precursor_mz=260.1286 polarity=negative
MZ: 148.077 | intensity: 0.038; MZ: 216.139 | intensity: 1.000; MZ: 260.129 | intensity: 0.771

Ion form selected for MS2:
[M-H]-
Neutral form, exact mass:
261.1365
Candidate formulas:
C13H21F2NS (-1.5 ppm), C15H19NO3 (-2.4 ppm), C10H19F4NO2 (+2.6 ppm), C8H16FN7O2 (+3.5 ppm); 7 CHNOPSFCl formulas within 5 ppm
Anyone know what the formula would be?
C15H19NO3
Exercise: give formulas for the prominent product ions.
216.139 C14H18NO-, 148.077 C9H10NO-
What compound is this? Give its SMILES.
Cc1cc(C)cc(C(=O)N2CCCC(C(=O)O)C2)c1
Instrument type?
Orbitrap ID-X
Collision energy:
NCE 20%
